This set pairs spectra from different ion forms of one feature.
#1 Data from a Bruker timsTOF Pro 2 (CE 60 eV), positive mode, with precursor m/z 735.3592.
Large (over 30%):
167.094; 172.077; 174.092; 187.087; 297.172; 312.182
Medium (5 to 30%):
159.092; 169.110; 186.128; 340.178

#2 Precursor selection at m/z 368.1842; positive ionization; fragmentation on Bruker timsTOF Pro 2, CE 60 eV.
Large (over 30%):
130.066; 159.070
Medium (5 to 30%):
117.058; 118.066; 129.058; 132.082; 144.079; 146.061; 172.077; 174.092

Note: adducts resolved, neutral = 367.1760 from 735.3592 as [2M+H]+; 367.1769 from 368.1842 as [M+H]+.
{"formula": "C18H21N7O2", "fragments": "from the [2M+H]+ precursor, 169.110 C7H13N4O+; 167.094 C7H11N4O+", "smiles": "CCc1ccccc1-n1cc(C(=O)N2CCCC(c3nc(=O)[nH][nH]3)C2)nn1"}
